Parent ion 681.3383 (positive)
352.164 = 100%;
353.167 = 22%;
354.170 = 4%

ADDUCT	[2M+Na]+
FORMULA	C18H23N3O3
FRAGMENTS	352.164 C18H23N3NaO3+
INSTRUMENT	Bruker timsTOF Pro 2
COLLISION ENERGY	40 eV
CCS	277.6
